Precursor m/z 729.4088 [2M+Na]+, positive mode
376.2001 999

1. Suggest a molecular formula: C21H27N3O2
2. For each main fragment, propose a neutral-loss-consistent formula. 376.2001 C21H27N3NaO2+
3. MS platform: Bruker timsTOF Pro 2
4. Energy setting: 40 eV
5. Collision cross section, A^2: 288.6
